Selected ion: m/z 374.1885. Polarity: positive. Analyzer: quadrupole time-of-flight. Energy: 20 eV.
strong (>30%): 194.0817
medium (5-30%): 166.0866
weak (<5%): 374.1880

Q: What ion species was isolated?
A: [M+H]+
Q: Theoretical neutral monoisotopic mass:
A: 373.1802
Q: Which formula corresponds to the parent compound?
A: C20H24FN3O3
Q: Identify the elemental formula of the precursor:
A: C20H25FN3O3+
Q: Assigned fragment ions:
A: 194.0817 C10H12NO3+; 166.0866 C9H12NO2+
Q: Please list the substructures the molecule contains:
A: amide; alcohol; aniline nitrogen; benzene ring; pyridine; piperazine; aryl fluoride
Q: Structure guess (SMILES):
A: Cc1ccn(CC(C)(O)C(=O)N2CCN(c3ccccc3F)CC2)c(=O)c1
